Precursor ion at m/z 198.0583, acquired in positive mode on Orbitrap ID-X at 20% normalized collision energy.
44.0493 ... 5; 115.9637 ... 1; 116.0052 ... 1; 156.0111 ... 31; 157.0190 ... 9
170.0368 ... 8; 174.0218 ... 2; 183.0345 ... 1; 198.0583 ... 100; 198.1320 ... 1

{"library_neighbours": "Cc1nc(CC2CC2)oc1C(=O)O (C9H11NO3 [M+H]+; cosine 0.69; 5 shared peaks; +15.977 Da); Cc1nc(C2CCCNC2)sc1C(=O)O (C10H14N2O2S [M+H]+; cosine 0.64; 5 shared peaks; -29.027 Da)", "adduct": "[M+H]+", "formula": "C9H11NO2S", "fragments": "157.0190 C6H7NO2S+; 156.0111 C6H6NO2S+", "groups": "carboxylic acid; thiazole", "name": "2-(cyclopropylmethyl)-4-methyl-1,3-thiazole-5-carboxylic acid", "smiles": "Cc1nc(CC2CC2)sc1C(=O)O"}
